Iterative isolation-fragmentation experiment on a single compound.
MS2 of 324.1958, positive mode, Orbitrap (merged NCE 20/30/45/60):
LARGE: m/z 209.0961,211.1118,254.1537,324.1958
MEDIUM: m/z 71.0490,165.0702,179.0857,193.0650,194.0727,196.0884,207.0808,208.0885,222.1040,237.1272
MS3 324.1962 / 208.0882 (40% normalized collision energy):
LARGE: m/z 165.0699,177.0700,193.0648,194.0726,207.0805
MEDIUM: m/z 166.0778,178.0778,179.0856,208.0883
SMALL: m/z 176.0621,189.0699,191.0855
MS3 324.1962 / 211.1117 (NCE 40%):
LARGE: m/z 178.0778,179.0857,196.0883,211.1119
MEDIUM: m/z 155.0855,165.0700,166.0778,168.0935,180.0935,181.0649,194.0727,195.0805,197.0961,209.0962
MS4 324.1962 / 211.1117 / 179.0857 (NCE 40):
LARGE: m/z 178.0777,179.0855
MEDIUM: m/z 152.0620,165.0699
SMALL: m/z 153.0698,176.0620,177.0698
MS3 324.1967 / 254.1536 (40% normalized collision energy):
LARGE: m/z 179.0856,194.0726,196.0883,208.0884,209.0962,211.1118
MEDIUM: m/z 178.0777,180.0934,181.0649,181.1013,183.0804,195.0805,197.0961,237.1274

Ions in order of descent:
C21H26NO2+, minus C6H14NO gives C15H12O+
C21H26NO2+, minus C6H11NO gives C15H15O+, minus CH4O gives C14H11+
C21H26NO2+, minus C4H6O gives C17H20NO+
adduct	[M+H]+
formula	C21H25NO2
smiles	CCCC(=O)N1CCc2c(-c3ccc(OC)cc3)cccc2C1C
name	1-[5-(4-METHOXYPHENYL)-1-METHYL-1,2,3,4-TETRAHYDROISOQUINOLIN-2-YL]BUTAN-1-ONE
